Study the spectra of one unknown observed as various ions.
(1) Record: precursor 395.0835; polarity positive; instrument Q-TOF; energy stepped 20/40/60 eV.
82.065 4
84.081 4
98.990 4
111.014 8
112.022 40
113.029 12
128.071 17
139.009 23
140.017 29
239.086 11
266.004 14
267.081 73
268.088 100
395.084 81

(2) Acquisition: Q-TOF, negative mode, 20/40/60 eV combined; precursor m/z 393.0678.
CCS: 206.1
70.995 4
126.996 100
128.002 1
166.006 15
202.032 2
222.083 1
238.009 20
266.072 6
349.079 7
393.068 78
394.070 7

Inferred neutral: 394.0762 from 395.0835 as [M+H]+; 394.0751 from 393.0678 as [M-H]-
1. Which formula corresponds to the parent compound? C18H19ClN2O4S
2. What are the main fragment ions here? from the [M+H]+ precursor, 267.081 C12H15N2O3S+, 266.004 C12H9ClNO2S+, 140.017 C6H6NOS+, 128.071 C6H10NO2+, 112.022 C5H6NS+
3. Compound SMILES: Cc1nc(COc2ccc(Cl)cc2)sc1C(=O)N1CCC(C)(C(=O)O)C1
4. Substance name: 1-{2-[(4-chlorophenoxy)methyl]-4-methyl-1,3-thiazole-5-carbonyl}-3-methylpyrrolidine-3-carboxylic acid
